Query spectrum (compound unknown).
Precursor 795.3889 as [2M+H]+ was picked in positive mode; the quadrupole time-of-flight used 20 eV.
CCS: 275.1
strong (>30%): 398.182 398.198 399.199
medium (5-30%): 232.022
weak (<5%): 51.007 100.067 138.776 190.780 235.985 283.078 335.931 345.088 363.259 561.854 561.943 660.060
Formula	C21H24FN5O2
Smiles	Cc1nc2cc(O)nn2c(C)c1CCC(=O)N1CCN(c2ccccc2F)CC1
